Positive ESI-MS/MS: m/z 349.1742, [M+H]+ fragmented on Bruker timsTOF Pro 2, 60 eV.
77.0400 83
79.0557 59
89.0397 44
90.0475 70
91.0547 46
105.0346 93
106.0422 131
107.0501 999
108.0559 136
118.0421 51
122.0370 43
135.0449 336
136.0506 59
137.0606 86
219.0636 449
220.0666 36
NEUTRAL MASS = 348.1661
FORMULA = C16H23F3N2O3
FRAGMENTS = 219.0636 C10H10F3O2+, 91.0547 C7H7+
SMILES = COc1cc(CNCC2CN(C)CCO2)ccc1OCC(F)(F)F
